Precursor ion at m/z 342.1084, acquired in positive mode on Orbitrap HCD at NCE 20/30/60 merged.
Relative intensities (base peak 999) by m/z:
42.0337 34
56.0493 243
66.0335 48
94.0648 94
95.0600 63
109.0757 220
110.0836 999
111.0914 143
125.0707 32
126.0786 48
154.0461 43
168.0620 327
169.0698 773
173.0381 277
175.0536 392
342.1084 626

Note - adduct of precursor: [M+H]+. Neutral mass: 341.1010. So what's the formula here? C15H17F2N3O2S. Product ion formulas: 175.0536 C6H11N2O2S+, 173.0381 C6H9N2O2S+, 168.0620 C9H8F2N+, 110.0836 C6H10N2+, 56.0493 C3H6N+. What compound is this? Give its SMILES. Cc1nn(C)c(C)c1S(=O)(=O)N1CCCc2cc(F)c(F)cc21.
